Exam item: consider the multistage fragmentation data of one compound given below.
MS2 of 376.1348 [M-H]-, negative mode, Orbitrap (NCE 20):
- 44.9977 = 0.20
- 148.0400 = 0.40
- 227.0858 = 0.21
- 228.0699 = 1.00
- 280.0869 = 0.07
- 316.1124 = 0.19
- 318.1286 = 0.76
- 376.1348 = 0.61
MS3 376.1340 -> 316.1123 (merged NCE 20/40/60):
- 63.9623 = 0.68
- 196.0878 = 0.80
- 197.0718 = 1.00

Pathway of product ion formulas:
C18H22N3O4S- -(C2H4O2)-> C16H18N3O2S-
- Provide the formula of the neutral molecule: C18H23N3O4S
- Identity: 2-[4-(butan-2-ylsulfamoyl)phenoxy]-N-(pyridin-4-ylmethyl)acetamide
- Deduced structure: c1cc(CNC(=O)COc2ccc(S(=O)(=O)NC(C)CC)cc2)ccn1
